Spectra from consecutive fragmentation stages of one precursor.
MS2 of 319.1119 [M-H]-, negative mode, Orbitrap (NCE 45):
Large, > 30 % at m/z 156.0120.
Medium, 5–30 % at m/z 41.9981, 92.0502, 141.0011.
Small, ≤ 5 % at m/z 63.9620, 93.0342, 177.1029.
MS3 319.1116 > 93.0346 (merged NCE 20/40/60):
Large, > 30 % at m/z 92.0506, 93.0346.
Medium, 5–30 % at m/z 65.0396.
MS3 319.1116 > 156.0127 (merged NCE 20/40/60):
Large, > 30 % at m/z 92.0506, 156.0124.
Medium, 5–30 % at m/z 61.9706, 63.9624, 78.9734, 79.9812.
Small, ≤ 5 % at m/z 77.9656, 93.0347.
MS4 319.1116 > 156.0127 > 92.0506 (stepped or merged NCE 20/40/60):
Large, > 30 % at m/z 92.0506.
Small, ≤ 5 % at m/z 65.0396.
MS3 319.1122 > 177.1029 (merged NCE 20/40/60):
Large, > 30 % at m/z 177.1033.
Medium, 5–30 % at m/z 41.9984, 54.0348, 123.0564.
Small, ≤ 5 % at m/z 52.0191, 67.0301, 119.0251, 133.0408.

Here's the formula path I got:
C16H19N2O3S- -(C10H14N2O2S)-> C6H5O-
C16H19N2O3S- -(C10H13NO)-> C6H6NO2S- -(O2S)-> C6H6N-
C16H19N2O3S- -(C6H6O2S)-> C10H13N2O-
Formula	C16H20N2O3S
Smiles	Cc1c(C2CCCCC2)noc1NS(=O)(=O)c1ccccc1
